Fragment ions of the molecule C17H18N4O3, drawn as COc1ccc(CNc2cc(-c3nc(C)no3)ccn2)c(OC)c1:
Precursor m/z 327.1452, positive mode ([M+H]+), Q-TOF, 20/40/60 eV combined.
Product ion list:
dominant (30-100%): 121.065 [C8H9O+]	151.076 [C9H11O2+]	189.078 [C9H9N4O+] | intermediate (5-30%): 77.039 [C6H5+]	78.046 [C6H6+]	91.055 [C7H7+]	106.053 [C6H6N2+]	133.040 | minor (0-5%): 83.024 [C3H3N2O+]	105.045 [C6H5N2+]	106.042	119.024	131.024 [C7H3N2O+]	132.056 [C7H6N3+]	148.051 [C7H6N3O+]
CCS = 180.3
